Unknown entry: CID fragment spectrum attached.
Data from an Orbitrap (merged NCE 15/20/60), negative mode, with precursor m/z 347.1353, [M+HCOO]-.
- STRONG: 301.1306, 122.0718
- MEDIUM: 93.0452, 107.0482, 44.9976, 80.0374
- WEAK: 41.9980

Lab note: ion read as [M+HCOO]-, so M = 347.1353 - 44.9982 = 302.1371 Da.
With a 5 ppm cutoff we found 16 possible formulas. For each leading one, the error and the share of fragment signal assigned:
C10H19ClN8O +0.2 ppm, 56%
C9H19N8O2P +0.8 ppm, 56%
C13H20F2N4S -1.9 ppm, 56%
C15H18N4O3 -2.6 ppm, 56%
C7H20ClFN8O2 -3.6 ppm, 55%
Tie-break: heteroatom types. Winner C15H18N4O3 (-2.6 ppm, RDBE 9); runner-up C10H19ClN8O needs more element kinds.
Candidate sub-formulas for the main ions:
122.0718 C6H8N3-, loss of C10H11NO5
107.0482 C5H5N3-, loss of C11H14NO5
93.0452 C5H5N2-, loss of C11H14N2O5
80.0374 C4H4N2-, loss of C12H15N2O5
Give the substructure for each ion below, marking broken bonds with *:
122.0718 *N1CCc2nc[nH]c2C1
Spectrum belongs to N-(3,4-DIMETHOXYPHENYL)-1H,4H,5H,6H,7H-IMIDAZO[4,5-C]PYRIDINE-5-CARBOXAMIDE (C15H18N4O3); structure given as COc1ccc(NC(=O)N2CCc3nc[nH]c3C2)cc1OC.
